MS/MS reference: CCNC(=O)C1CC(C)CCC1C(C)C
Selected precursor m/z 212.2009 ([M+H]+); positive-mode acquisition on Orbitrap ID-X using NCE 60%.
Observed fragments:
30-100%: 44.0130 [CH2NO+],55.0540 [C4H7+],69.0696 [C5H9+],72.0441 [C3H6NO+],83.0852 [C6H11+]. 5-30%: 41.0385 [C3H5+],43.0541 [C3H7+],46.0650 [C2H8N+],57.0697 [C4H9+],67.0540 [C5H7+],74.0598 [C3H8NO+],81.0696 [C6H9+],95.0853 [C7H11+],97.1009 [C7H13+],100.0754 [C5H10NO+],170.1542 [C10H20NO+].
